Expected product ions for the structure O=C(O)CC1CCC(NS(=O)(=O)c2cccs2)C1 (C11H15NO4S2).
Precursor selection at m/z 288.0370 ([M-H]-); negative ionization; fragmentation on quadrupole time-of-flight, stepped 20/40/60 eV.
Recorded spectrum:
77.9647  16
82.9952  16
96.9982  2
146.9576  4
161.9692  69
244.0468  22
270.0263  15
288.0374  100
CCS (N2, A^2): 170.6
